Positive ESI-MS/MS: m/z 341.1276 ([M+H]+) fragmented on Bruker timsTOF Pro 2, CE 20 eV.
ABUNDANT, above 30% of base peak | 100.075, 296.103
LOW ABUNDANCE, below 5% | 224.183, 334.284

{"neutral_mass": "340.1190", "formula": "C16H21ClN2O4", "fragments": "296.103 C15H19ClNO3+, 100.075 C5H10NO+", "smiles": "CCOc1c(Cl)cccc1CC(=O)N1CC(OC)CC1C(N)=O"}
